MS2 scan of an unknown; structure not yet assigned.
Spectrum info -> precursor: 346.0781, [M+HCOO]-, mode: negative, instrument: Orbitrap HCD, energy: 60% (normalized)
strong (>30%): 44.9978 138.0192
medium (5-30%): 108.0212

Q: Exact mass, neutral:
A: 301.0798
Q: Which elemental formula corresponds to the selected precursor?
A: C13H16NO10-
Q: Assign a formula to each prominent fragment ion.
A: 138.0192 C6H4NO3-, 108.0212 C6H4O2-, 44.9978 CHO2-
Q: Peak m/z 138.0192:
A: C6H4NO3-
Q: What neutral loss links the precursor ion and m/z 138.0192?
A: C7H12O7
Q: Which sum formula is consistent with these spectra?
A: C12H15NO8
Q: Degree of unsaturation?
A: 6
Q: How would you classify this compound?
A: Organic oxygen compounds > Organooxygen compounds > Carbohydrates and carbohydrate conjugates
Q: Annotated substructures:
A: alcohol, nitro, glycoside, benzene ring
Q: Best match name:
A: p-Nitrophenyl-alpha-galactopyranoside
Q: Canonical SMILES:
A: C1(Oc2ccc([N+](=O)[O-])cc2)OC(CO)C(O)C(O)C1O
